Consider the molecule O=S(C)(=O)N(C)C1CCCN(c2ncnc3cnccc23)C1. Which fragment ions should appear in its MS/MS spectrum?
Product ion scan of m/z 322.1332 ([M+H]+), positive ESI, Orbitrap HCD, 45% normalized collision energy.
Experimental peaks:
    67.0541(6)
    84.0807(12)
    97.0885(4)
    122.0270(8)
    147.0665(7)
    159.0666(54)
    160.0743(20)
    170.0714(21)
    171.0662(6)
    171.0797(4)
    172.0744(43)
    174.0901(4)
    185.0822(5)
    200.1059(100)
    213.1138(31)
    322.1336(59)
